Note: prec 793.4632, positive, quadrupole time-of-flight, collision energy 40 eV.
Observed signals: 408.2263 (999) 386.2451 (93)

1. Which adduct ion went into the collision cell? [2M+Na]+
2. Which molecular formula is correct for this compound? C22H31N3O3
3. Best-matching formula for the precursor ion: C44H62N6NaO6+
4. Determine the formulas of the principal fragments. 408.2263 C22H31N3NaO3+
